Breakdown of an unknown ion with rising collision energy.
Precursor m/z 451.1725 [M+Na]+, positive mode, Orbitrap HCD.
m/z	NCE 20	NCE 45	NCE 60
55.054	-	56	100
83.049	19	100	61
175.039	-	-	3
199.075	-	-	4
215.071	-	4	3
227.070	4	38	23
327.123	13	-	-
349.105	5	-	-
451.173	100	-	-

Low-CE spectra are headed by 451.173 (C24H28NaO7+); high-CE spectra are headed by 55.054 (C4H7+).
{"formula": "C24H28O7", "np_class": "Shikimates and Phenylpropanoids / Coumarins", "smiles": "CC=C(C)C(=O)OC1C(OC(=O)CC(C)C)c2c(ccc3ccc(=O)oc23)OC1(C)C", "name": "Praeruptorin E", "main_family": "Acanthaceae"}
